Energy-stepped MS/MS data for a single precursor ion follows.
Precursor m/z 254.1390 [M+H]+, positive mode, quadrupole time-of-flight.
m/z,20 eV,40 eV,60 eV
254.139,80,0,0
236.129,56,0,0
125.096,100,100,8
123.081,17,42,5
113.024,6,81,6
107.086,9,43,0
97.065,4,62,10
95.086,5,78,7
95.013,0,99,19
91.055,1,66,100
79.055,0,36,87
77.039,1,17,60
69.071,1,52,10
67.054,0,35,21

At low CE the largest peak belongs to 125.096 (C8H13O+); by high CE, 91.055 (C7H7+) is largest.
fragments	236.129 C13H18NO3+; 125.096 C8H13O+; 123.081 C8H11O+; 113.024 C5H5O3+; 107.086 C8H11+; 97.065 C6H9O+; 95.086 C7H11+; 95.013 C5H3O2+
formula	C13H19NO4
smiles	CC1(C)C(NC(=O)C2(C(=O)O)CC2)C2CCOC21
name	1-({7,7-dimethyl-2-oxabicyclo[3.2.0]heptan-6-yl}carbamoyl)cyclopropane-1-carboxylic acid
